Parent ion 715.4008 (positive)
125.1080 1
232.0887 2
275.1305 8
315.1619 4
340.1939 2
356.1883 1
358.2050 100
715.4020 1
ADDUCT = [2M+H]+
FORMULA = C19H24FN5O
GROUPS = amide, tertiary amine, benzene ring, piperazine, pyrrolidine, aryl fluoride
SMILES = CCCc1nc(C(=O)N2CCN3CCCC3C2)nn1-c1ccccc1F
NAME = 1-(2-fluorophenyl)-3-{octahydropyrrolo[1,2-a]pyrazine-2-carbonyl}-5-propyl-1H-1,2,4-triazole
INSTRUMENT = Bruker timsTOF Pro 2
COLLISION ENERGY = 20/40/60 eV combined
CCS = 270.9
